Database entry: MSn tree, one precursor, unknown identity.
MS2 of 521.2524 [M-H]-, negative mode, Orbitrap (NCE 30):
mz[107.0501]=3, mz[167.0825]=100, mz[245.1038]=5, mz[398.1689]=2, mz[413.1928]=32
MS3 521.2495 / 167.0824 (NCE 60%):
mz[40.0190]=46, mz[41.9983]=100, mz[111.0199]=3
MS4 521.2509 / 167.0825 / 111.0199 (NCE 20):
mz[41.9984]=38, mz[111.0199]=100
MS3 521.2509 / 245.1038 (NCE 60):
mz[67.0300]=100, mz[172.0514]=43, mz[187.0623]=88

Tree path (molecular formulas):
C27H33N6O5-, minus C19H22N4O3 gives C8H11N2O2-, minus C4H8 gives C4H3N2O2-
C27H33N6O5-, minus C15H20N2O3 gives C12H13N4O2-
{"formula": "C27H34N6O5", "smiles": "COc1cc2nc(N3CCN(C(=O)OCc4ccccc4)C(C(=O)NC(C)(C)C)C3)nc(N)c2cc1OC"}
